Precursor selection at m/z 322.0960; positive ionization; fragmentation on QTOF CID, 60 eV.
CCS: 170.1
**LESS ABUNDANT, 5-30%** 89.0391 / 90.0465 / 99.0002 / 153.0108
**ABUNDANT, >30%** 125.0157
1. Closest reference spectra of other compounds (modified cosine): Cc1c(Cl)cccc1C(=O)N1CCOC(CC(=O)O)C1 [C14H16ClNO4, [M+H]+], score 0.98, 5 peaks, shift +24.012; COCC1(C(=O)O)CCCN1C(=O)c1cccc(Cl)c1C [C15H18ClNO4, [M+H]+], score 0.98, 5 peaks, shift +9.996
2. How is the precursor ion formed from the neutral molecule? [M+H]+
3. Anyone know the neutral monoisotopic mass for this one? 321.0880
4. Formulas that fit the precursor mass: C15H16ClN3O3 (+2.2 ppm), C12H23Cl2F2NS (-2.8 ppm), C13H12FN5O4 (+4.3 ppm), C18H12FN3O2 (-8.2 ppm), C16H19NO2S2 (+9.4 ppm); 68 CHNOPSFCl formulas within 10 ppm
5. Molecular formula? C15H16ClN3O3
6. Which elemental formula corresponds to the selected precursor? C15H17ClN3O3+
7. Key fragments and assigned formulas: 153.0108 C8H6ClO+, 125.0157 C7H6Cl+, 90.0465 C7H6+, 89.0391 C7H5+
8. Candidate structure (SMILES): Cc1c(Cl)cccc1C(=O)NC1COCC1Oc1cn[nH]c1
9. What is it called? 3-chloro-2-methyl-N-[(3S,4S)-4-(1H-pyrazol-4-yloxy)oxolan-3-yl]benzamide
